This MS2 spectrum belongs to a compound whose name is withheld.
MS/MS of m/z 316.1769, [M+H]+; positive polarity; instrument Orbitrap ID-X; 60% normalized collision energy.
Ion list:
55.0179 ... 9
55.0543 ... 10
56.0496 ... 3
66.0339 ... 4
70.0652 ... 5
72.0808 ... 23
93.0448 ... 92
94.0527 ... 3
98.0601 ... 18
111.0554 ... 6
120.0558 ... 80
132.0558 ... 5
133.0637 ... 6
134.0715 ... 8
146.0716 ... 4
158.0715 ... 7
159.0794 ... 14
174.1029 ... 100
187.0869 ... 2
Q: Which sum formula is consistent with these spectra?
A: C16H21N5O2
Q: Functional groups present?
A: amide, lactam, pyridine
Q: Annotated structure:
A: C(NC(=O)C1CCCC(=O)N1)(c1nnc2ccccn12)C(C)C
